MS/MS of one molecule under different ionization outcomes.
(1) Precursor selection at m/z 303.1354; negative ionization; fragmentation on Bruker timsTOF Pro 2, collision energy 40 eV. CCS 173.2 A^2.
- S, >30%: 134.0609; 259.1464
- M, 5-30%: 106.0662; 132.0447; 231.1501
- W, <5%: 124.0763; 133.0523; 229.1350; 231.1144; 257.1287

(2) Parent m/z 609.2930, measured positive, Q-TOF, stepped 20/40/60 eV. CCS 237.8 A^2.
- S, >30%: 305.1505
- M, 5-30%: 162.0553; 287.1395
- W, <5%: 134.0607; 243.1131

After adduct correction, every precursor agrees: 304.1427 from 303.1354 as [M-H]-; 304.1429 from 609.2930 as [2M+H]+.
formula: C16H20N2O4
fragments: from the [M-H]- precursor, 259.1464 C15H19N2O2-; 231.1501 C14H19N2O-; 134.0609 C8H8NO-; 132.0447 C8H6NO-; 106.0662 C7H8N-
smiles: O=C(O)CC1CCN(C(=O)c2cc(C3CC3)[nH]c(=O)c2)CC1
